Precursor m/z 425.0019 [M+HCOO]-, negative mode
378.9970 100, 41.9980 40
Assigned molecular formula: C15H14BrClN4O. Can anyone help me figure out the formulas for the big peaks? 378.9970 C15H13BrClN4O-; 41.9980 CNO-. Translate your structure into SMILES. Cc1c(Br)c(C(=O)NCc2cc3cc(Cl)ccc3[nH]2)nn1C. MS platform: Orbitrap ID-X. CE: stepped or merged NCE 15/20/60.
